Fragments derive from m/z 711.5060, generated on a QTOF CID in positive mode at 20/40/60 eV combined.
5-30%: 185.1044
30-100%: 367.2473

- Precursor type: [2M+Na]+
- Exact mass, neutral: 344.2576
- Formula: C20H32N4O
- MS2 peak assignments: 367.2473 C20H32N4NaO+; 185.1044 C10H14N2Na+
- Putative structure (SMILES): Cc1cccc(C2CCCN2C(=O)NC2CCC(CN(C)C)CC2)n1
- What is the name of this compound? N-{4-[(dimethylamino)methyl]cyclohexyl}-2-(6-methylpyridin-2-yl)pyrrolidine-1-carboxamide
